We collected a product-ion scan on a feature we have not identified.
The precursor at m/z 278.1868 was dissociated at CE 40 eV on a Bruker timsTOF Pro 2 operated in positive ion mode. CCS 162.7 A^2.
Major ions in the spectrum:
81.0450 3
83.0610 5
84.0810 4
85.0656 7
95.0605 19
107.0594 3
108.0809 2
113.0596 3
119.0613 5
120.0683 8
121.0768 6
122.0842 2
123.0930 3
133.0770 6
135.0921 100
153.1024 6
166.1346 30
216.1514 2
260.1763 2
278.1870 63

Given [M+H]+, one obtains M = 278.1868 - 1.0073 = 277.1795 Da.
Searched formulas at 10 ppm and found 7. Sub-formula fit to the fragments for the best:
C15H23N3O2 +1.8 ppm, 99%
C13H28NO3P -4.2 ppm, 27%
C8H20FN9O +7.4 ppm, 50%
Given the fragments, C15H23N3O2 is the most plausible formula (+1.8 ppm; RDBE 6).
Observed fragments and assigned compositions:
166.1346 C9H16N3+, loss of C6H8O2
135.0921 C8H11N2+, loss of C7H13NO2
133.0770 C8H9N2+, loss of C7H15NO2
121.0768 C7H9N2+, loss of C8H15NO2
120.0683 C7H8N2+, loss of C8H16NO2
119.0613 C7H7N2+, loss of C8H17NO2
95.0605 C5H7N2+, loss of C10H17NO2
85.0656 C5H9O+, loss of C10H15N3O
83.0610 C4H7N2+, loss of C11H17NO2
Rough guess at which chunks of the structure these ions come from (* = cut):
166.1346 *N(C)CC1CCc2nccn2C1
135.0921 *CC1CCc2nccn2C1
133.0770 *CC1CCc2nccn2C1
121.0768 *C1CCc2nccn2C1
What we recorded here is N-({5H,6H,7H,8H-imidazo[1,2-a]pyridin-6-yl}methyl)-N-methyloxane-3-carboxamide, with formula C15H23N3O2 and SMILES C(C1CCc2nccn2C1)N(C)C(=O)C1CCCOC1.
